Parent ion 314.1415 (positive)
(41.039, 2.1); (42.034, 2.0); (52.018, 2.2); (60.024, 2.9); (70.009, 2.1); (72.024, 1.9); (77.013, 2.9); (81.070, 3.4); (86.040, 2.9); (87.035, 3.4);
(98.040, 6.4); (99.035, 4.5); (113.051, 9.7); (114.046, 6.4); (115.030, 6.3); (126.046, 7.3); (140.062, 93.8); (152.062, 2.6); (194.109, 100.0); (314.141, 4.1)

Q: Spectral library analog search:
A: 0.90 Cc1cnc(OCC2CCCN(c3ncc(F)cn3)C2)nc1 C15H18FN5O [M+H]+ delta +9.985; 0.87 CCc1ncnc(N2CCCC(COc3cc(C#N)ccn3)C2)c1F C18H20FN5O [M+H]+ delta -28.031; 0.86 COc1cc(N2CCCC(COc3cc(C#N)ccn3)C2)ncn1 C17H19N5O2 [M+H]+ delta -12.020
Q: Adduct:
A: [M+H]+
Q: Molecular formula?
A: C16H16FN5O
Q: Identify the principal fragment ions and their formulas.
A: 194.109 C10H13FN3+; 140.062 C6H7FN3+; 126.046 C5H5FN3+; 114.046 C4H5FN3+; 99.035 C4H4FN2+; 81.070 C6H9+
Q: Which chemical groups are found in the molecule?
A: nitrile, pyridine, piperidine, pyrimidine, aryl fluoride
Q: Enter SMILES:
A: c1nc(N2CCCC(COc3cc(C#N)ccn3)C2)ncc1F
Q: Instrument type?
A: Orbitrap ID-X, MSn scans merged into one pseudo-MS2
Q: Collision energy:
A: NCE 15/20/40/60 merged
